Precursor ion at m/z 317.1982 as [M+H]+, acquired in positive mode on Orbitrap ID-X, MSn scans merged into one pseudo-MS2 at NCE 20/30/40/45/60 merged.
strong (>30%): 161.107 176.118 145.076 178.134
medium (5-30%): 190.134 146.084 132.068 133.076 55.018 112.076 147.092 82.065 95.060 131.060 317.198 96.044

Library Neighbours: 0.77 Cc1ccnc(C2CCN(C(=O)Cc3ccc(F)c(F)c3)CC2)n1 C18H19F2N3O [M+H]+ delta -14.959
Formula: C17H24N4O2
Fragments: 190.134 C11H16N3+; 178.134 C10H16N3+; 176.118 C10H14N3+; 161.107 C10H13N2+; 146.084 C9H10N2+; 145.076 C9H9N2+; 133.076 C8H9N2+; 132.068 C8H8N2+
Rdbe: 8
Groups: amide; lactam; piperidine; pyrimidine
Smiles: Cc1ccnc(C2CCN(C(=O)C3(C)CCC(=O)NC3)CC2)n1
